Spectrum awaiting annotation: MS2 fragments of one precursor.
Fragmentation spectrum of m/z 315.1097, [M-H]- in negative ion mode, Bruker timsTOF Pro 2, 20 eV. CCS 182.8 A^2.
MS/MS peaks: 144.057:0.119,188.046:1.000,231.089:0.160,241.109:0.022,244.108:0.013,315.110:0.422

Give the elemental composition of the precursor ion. C15H15N4O4-
Annotate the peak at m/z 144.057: C8H6N3-
Single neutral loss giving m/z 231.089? C4H4O2
Based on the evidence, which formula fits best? C15H16N4O4
Output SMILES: O=C(O)CC1CN(C(=O)c2cccc(-n3cncn3)c2)CCO1
